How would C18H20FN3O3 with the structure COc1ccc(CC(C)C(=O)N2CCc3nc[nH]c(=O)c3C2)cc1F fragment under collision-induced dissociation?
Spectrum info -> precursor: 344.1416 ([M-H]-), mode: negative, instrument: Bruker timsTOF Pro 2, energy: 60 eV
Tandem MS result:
93.046:4[C5H5N2-] 121.041:100[C6H5N2O-] 137.040:2 148.052:12[C7H6N3O-] 151.056:16[C9H8FO-] 180.047:8
Ion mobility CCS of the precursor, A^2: 174.2
